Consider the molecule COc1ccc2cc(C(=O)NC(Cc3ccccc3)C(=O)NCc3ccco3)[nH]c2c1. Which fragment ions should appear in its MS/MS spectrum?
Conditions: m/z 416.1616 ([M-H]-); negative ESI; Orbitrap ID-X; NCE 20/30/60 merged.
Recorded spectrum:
41.998|17
131.037|61
132.044|11
174.042|55
189.065|100
269.091|14
416.159|33
